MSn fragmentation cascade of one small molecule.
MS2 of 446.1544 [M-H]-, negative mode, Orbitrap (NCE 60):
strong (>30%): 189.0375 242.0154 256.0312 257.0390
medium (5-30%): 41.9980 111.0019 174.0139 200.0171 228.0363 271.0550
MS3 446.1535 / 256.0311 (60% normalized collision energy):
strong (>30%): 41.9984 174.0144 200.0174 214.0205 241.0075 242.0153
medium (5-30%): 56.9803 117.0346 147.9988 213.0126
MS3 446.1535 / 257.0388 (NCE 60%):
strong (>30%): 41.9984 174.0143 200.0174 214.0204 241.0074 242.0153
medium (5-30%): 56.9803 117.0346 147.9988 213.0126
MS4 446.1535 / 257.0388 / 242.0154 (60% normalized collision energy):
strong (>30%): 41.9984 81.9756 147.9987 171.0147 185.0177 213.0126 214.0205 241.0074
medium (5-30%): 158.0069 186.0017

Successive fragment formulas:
C25H24N3O3S-, minus C12H16NO gives C13H8N2O2S-
C25H24N3O3S-, minus C12H15NO gives C13H9N2O2S-, minus CH3 gives C12H6N2O2S-
Empirical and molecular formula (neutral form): C25H25N3O3S
What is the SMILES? CCc1cccc(CC)c1NC(=O)Cn1cnc2scc(-c3ccc(OC)cc3)c2c1=O
